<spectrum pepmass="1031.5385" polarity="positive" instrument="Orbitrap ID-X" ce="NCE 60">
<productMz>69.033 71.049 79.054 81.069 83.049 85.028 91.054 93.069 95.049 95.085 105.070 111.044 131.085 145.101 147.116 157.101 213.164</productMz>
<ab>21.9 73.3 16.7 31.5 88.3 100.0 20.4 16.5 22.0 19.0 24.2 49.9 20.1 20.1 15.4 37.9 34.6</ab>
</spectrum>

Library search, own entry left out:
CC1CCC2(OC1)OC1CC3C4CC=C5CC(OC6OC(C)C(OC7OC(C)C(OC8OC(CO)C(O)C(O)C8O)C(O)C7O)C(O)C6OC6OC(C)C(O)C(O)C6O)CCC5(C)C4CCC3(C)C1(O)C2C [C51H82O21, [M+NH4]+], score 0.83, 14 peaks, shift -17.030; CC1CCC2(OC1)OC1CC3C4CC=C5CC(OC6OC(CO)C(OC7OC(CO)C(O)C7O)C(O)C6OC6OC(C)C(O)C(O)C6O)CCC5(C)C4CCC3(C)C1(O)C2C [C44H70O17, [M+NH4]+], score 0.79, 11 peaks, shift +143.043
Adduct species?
[M+H-H2O]+
Monoisotopic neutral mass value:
1048.5454
Anyone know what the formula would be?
C51H84O22
Write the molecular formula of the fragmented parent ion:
C51H83O21+
What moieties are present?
alcohol; methoxy; glycoside; steroid-type tetracycle
Enter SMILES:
COC1(CCC(C)COC2OC(CO)C(O)C(O)C2O)OC2CC3C4CC=C5CC(OC6OC(CO)C(OC7OC(CO)C(O)C7O)C(OC7OC(C)C(O)C(O)C7O)C6O)CCC5(C)C4CCC3(C)C2C1C
Which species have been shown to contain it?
Paris polyphylla
